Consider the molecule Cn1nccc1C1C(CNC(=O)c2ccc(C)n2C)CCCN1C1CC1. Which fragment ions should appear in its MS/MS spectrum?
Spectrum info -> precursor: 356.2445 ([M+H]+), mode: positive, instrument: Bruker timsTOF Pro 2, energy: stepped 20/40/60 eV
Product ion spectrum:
(95.061,12) "C5H7N2+"; (122.061,100) "C7H8NO+"; (136.112,14) "C9H14N+"; (149.108,20) "C9H13N2+"; (206.166,43) "C12H20N3+"; (218.166,9) "C13H20N3+"; (261.172,11) "C14H21N4O+"; (356.245,17) "C20H30N5O+"
